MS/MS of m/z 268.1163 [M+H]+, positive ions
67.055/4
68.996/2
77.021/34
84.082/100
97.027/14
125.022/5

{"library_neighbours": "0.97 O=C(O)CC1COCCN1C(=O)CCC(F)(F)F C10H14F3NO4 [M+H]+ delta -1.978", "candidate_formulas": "C11H16F3NO3 (+3.0 ppm), C9H13F4N5 (-6.3 ppm), C8H17N3O7 (+8.9 ppm); 14 CHNOPSFCl formulas within 10 ppm", "formula": "C11H16F3NO3", "fragments": "125.022 C4H4F3O+, 97.027 C3H4F3+, 84.082 C5H10N+, 77.021 C3H3F2+, 67.055 C5H7+", "groups": "ester, amide, methoxy, trifluoromethyl", "smiles": "COC(=O)C1(NC(=O)CCC(F)(F)F)CCCC1", "instrument": "Bruker timsTOF Pro 2", "collision_energy": "60 eV", "ccs": "151.0"}
